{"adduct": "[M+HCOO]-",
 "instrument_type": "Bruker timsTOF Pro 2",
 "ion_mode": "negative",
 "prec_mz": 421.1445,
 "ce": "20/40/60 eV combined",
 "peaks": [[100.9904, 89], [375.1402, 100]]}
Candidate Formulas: C19H22ClFN4O (-0.9 ppm), C17H29O5PS (-2.8 ppm), C16H22F2N2O6 (+4.5 ppm), C12H24F3N4O4P (-6.5 ppm); 110 CHNOPSFCl formulas within 10 ppm
Formula: C19H22ClFN4O
Fragments: 375.1402 C19H21ClFN4O-, 100.9904 C3H2ClN2-
Smiles: O=C(NCC1(c2ccc(F)cc2)CCC1)N1CCC(n2cc(Cl)cn2)C1
